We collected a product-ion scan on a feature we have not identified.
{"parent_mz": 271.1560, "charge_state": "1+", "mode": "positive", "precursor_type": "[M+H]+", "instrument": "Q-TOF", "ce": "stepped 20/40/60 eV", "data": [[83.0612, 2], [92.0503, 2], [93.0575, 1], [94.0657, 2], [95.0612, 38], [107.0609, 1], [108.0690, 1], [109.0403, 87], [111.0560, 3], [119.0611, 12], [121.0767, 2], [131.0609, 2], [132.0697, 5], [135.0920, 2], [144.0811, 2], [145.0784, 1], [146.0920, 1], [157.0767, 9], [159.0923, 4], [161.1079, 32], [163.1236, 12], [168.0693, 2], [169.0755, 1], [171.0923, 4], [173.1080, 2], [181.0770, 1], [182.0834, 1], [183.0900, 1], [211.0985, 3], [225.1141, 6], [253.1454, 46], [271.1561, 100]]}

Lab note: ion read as [M+H]+, so M = 271.1560 - 1.0073 = 270.1487 Da.
How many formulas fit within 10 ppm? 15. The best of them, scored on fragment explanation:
C12H19FN4O2 -1.8 ppm, 89%
C15H18N4O +2.5 ppm, 97%
C13H23N2O2P -3.7 ppm, 71%
C14H23ClN2O -4.3 ppm, 55%
C8H15FN10 +8.2 ppm, 50%
Consensus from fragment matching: C15H18N4O (+2.5 ppm error, RDBE 9).
Fragments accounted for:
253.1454 C15H17N4+, loss of water (H2O)
225.1141 C13H13N4+, loss of C2H6O
171.0923 C11H11N2+, loss of C4H8N2O
163.1236 C10H15N2+, loss of C5H4N2O
161.1079 C10H13N2+, loss of C5H6N2O
157.0767 C10H9N2+, loss of C5H10N2O
132.0697 C8H8N2+, loss of C7H11N2O
119.0611 C7H7N2+, loss of C8H12N2O
109.0403 C5H5N2O+, loss of C10H14N2
Verdict: Cc1cc(C(=O)Nc2ccccc2N2CCCC2)[nH]n1 (formula C15H18N4O).
